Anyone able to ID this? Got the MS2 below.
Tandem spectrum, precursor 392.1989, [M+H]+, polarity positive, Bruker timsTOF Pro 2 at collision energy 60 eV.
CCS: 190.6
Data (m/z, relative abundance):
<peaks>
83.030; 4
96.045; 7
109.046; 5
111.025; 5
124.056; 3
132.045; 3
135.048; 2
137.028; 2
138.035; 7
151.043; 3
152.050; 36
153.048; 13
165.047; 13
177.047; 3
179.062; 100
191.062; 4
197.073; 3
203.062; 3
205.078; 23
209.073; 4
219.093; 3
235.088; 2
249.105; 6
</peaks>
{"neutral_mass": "391.1907", "precursor_ion": "C20H27FN3O4+", "fragments": "205.078 C11H10FN2O+, 179.062 C9H8FN2O+, 165.047 C8H6FN2O+, 153.048 C7H6FN2O+, 138.035 C7H5FNO+", "diagnostic_ions": "109.046 = fluorobenzyl", "formula": "C20H26FN3O4", "rdbe": "9", "groups": "amide, aniline nitrogen, benzene ring, morpholine, aryl fluoride", "name": "2-cyclopropyl-2-ethoxy-N-{[4-(4-fluoro-1,3-benzoxazol-2-yl)-2-methylmorpholin-2-yl]methyl}acetamide", "smiles": "C1CN(c2nc3c(F)cccc3o2)CC(C)(CNC(=O)C(OCC)C2CC2)O1"}
